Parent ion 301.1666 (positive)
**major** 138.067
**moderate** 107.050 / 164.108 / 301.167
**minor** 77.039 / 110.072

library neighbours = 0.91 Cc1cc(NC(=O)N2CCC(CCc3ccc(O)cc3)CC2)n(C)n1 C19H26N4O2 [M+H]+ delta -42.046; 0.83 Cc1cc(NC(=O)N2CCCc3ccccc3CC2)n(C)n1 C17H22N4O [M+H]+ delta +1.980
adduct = [M+H]+
formula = C16H20N4O2
name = 1-cyclopropyl-3-(1,3-dimethyl-1H-pyrazol-5-yl)-1-[(3-hydroxyphenyl)methyl]urea
smiles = Cc1cc(NC(=O)N(Cc2cccc(O)c2)C2CC2)n(C)n1
instrument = Bruker timsTOF Pro 2
collision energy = 20/40/60 eV combined
ccs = 175.6
